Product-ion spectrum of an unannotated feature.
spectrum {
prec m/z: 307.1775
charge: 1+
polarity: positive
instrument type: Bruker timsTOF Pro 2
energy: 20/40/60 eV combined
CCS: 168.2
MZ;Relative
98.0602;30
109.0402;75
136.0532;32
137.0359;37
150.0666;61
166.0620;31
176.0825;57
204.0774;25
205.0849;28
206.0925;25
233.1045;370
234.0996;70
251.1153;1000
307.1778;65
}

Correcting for [M+H]+, the parent compound comes out at 307.1775 - 1.0073 = 306.1702 Da.
Of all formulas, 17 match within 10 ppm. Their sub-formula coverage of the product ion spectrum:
C15H22N4O3 +3.4 ppm, 100%
C10H23ClN8O +6.2 ppm, 88%
C9H23N8O2P +6.7 ppm, 88%
The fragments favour C15H22N4O3 (+3.4 ppm; RDBE 7).
Subformula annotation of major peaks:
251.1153 C11H15N4O3+, loss of butene (C4H8)
233.1045 C11H13N4O2+, loss of C4H10O
176.0825 C9H10N3O+, loss of C6H13NO2
150.0666 C7H8N3O+, loss of C8H15NO2
137.0359 C6H5N2O2+, loss of C9H18N2O
136.0532 C6H6N3O+, loss of C9H17NO2
109.0402 C5H5N2O+, loss of C10H18N2O2
Candidate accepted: COc1cc(C(=O)NCC2CC(=O)N(C(C)(C)C)C2)ncn1, C15H22N4O3.
